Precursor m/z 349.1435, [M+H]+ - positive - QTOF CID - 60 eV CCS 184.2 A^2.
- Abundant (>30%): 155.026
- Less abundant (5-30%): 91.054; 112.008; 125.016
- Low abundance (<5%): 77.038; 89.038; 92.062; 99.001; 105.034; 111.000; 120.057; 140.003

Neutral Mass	348.1353
Precursor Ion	C17H22ClN4O2+
Fragments	155.026 C8H8ClO+; 125.016 C7H6Cl+; 112.008 C6H5Cl+; 92.062 C7H8+; 91.054 C7H7+
Diagnostic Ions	125.016 = chlorobenzyl; 91.054 = benzyl/tropylium; 77.038 = phenyl
Formula	C17H21ClN4O2
Rdbe	9
Groups	methoxy, tertiary amine, aniline nitrogen, benzene ring, piperazine, pyrimidine, aryl chloride
Smiles	COc1ccc(CN2CCN(c3nccc(OC)n3)CC2)c(Cl)c1
